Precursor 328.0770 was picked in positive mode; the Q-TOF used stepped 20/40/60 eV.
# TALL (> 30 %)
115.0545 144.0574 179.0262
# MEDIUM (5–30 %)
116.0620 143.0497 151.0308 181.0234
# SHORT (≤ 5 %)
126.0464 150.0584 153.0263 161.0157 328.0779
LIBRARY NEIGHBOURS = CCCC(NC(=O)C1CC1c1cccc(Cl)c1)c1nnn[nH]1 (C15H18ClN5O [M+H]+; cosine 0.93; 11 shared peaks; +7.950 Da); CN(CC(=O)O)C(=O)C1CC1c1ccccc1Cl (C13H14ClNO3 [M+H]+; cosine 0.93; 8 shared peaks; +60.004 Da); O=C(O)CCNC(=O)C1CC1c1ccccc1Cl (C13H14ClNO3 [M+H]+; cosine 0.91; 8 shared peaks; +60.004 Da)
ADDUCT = [M+H]+
NEUTRAL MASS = 327.0696
FORMULA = C15H18ClNO3S
PRECURSOR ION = C15H19ClNO3S+
FRAGMENTS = 179.0262 C10H8ClO+, 151.0308 C9H8Cl+, 143.0497 C10H7O+, 116.0620 C9H8+, 115.0545 C9H7+
SMILES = O=C(NC1CCS(=O)(=O)CC1)C1CC1c1ccc(Cl)cc1
NAME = 2-(4-chlorophenyl)-N-(1,1-dioxo-1lambda6-thian-4-yl)cyclopropane-1-carboxamide
